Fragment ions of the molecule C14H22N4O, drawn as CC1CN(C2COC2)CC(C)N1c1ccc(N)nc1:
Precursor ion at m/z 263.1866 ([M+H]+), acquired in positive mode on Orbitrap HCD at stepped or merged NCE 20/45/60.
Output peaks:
LARGE (above 30% of base peak): 263.187 [C14H23N4O+] | MEDIUM (5-30%): 96.080 [C6H10N+], 98.096 [C6H12N+], 126.091 [C7H12NO+], 150.102 [C8H12N3+], 218.153 | SMALL (below 5%): 136.087 [C7H10N3+], 137.107 [C8H13N2+]
